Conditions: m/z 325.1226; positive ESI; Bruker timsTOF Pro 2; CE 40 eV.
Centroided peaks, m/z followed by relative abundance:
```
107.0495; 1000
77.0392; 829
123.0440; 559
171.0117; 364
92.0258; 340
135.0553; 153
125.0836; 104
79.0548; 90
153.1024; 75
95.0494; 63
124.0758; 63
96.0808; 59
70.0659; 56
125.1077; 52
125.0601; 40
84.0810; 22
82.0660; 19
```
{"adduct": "[M+H]+", "formula": "C15H20N2O4S", "smiles": "C=CCN1CCC(N(C)S(=O)(=O)c2ccc(OC)cc2)C1=O"}
